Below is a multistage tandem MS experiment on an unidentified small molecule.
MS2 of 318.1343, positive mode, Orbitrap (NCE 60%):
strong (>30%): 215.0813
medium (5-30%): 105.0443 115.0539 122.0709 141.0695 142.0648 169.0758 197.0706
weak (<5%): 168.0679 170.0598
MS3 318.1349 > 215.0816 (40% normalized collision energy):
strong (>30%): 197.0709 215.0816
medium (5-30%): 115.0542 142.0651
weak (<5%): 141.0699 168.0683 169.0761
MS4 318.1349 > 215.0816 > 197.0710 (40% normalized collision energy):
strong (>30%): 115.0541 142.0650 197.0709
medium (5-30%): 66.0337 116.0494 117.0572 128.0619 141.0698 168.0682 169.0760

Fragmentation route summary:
C18H16N5O+ -(C8H7)-> C10H9N5O+ -(H2O)-> C10H7N5+
What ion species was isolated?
[M+H]+
Write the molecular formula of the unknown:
C18H15N5O
Record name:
N'-(3-pyridinylmethylene)-4,5-dihydro-1H-benzo[g]indazole-3-carbohydrazide
Deduced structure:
O=C(NN=Cc1cccnc1)c1[nH]nc2c1CCc1ccccc1-2
